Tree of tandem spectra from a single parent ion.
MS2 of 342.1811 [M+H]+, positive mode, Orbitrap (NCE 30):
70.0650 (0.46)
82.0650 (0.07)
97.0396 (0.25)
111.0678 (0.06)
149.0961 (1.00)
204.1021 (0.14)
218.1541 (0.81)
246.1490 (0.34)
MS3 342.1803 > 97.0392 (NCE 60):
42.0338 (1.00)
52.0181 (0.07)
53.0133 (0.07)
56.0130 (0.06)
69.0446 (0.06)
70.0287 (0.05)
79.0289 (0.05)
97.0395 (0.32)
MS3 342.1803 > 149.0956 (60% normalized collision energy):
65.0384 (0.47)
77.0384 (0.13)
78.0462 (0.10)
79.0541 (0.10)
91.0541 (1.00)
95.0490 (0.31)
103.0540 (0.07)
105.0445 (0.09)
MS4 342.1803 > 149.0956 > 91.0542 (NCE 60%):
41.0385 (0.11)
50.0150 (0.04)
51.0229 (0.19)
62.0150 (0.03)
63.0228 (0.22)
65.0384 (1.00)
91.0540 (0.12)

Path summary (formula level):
C19H24N3O3+ -(C15H19NO2)-> C4H5N2O+
C19H24N3O3+ -(C9H11N3O2)-> C10H13O+ -(C3H6O)-> C7H7+
Empirical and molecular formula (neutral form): C19H23N3O3
2D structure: CC(C)c1ccc(OCC(=O)N2CCC(Oc3ncccn3)C2)cc1
